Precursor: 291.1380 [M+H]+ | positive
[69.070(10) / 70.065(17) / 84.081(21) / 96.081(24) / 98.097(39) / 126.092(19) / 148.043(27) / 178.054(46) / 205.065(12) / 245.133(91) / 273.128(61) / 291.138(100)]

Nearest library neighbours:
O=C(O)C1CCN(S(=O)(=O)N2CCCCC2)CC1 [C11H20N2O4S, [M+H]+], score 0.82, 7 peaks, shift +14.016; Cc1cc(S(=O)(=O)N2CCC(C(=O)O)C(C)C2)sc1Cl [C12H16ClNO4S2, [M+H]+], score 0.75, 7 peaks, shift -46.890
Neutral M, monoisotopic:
290.1300
Best-fit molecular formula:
C12H22N2O4S
Formula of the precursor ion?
C12H23N2O4S+
Product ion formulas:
273.128 C12H21N2O3S+, 245.133 C11H21N2O2S+, 178.054 C6H12NO3S+, 148.043 C5H10NO2S+, 98.097 C6H12N+
Motif-indicating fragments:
84.081 = tetrahydropyridinium (piperidine type); 70.065 = pyrrolinium (proline/pyrrolidine immonium)
Identified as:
3-methyl-1-[(2-methylpyrrolidin-1-yl)sulfonyl]piperidine-4-carboxylic acid
Report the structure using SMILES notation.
CC1CN(S(=O)(=O)N2CCCC2C)CCC1C(=O)O
MS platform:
Bruker timsTOF Pro 2
Energy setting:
stepped 20/40/60 eV
Collision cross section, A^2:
158.2
